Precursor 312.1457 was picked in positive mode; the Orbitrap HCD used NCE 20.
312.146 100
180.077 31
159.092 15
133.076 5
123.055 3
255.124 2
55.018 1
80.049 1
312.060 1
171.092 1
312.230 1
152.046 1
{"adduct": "[M+H]+", "neutral_mass": "311.1382", "candidate_formulas": "C16H17N5O2 (+0.6 ppm), C12H22FNO7 (+1.3 ppm), C11H20F3N5S (-2.3 ppm), C13H18FN5O3 (-3.0 ppm); 14 CHNOPSFCl formulas within 5 ppm", "formula": "C16H17N5O2", "fragments": "180.077 C8H10N3O2+, 159.092 C10H11N2+, 133.076 C8H9N2+", "groups": "benzene ring; imidazole; pyrimidine", "smiles": "N1(c2cc(=O)n(C)c(=O)[nH]2)CC(n2c(C)nc3ccccc32)C1"}
